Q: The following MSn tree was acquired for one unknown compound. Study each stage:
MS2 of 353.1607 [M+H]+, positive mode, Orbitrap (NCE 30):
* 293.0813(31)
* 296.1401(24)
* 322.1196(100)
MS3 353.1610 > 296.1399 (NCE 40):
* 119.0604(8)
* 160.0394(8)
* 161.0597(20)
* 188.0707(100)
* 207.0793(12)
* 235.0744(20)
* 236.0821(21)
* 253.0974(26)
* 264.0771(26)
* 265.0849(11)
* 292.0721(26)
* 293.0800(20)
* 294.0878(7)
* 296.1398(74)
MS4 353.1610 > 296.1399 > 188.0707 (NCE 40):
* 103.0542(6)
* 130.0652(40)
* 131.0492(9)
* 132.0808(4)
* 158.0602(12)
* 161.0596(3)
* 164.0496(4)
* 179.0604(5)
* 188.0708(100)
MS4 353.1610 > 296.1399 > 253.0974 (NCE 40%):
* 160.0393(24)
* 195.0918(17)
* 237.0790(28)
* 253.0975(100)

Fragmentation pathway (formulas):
C19H21N4O3+ -(C2H3NO)-> C17H18N3O2+ -(C6H8N2)-> C11H10NO2+
C19H21N4O3+ -(C2H3NO)-> C17H18N3O2+ -(C2H5N)-> C15H13N2O2+
Identify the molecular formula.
C19H20N4O3
Class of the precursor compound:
Benzodiazepines
Q: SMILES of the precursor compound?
CNC(=O)N1N=C(c2ccc(N)cc2)c2cc3c(cc2CC1C)OCO3
